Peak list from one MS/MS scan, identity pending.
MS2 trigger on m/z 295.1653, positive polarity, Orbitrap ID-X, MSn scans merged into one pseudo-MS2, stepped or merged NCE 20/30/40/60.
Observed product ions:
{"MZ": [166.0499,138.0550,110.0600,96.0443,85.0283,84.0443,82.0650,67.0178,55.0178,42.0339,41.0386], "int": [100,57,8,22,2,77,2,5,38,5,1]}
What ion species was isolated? [M+H]+
Neutral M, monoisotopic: 294.1580
For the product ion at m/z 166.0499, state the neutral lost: C7H15NO
Provide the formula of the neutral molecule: C15H22N2O4
From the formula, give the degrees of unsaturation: 6
Which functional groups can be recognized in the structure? amide, pyridine
Elucidated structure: CCC1(NC(=O)Cn2c(C)cc(O)cc2=O)CCOCC1
Assigned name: N-(4-ethyloxan-4-yl)-2-(4-hydroxy-6-methyl-2-oxo-1,2-dihydropyridin-1-yl)acetamide
